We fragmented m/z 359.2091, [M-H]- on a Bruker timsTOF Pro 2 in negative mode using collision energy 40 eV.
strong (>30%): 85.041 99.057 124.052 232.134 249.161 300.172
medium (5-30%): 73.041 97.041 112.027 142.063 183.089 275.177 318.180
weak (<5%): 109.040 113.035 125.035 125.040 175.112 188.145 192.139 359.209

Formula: C19H28N4O3
Groups: amide
Smiles: Cc1noc(C(C)NC(=O)CNC(=O)CC23CC4CC(CC(C4)C2)C3)n1
